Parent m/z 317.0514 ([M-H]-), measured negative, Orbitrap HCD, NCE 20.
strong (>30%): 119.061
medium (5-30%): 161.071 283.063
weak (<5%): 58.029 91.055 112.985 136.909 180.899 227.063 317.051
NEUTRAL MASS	318.0594
PRECURSOR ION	C16H14ClN2OS-
FRAGMENTS	161.071 C9H9N2O-, 119.061 C7H7N2-, 91.055 C7H7-
FORMULA	C16H15ClN2OS
RDBE	10
GROUPS	amide, thioether, benzene ring, aryl chloride
SMILES	C(=NNC(=O)CSCc1ccc(Cl)cc1)c1ccccc1
NAME	N'-benzylidene-2-[(4-chlorobenzyl)sulfanyl]acetohydrazide
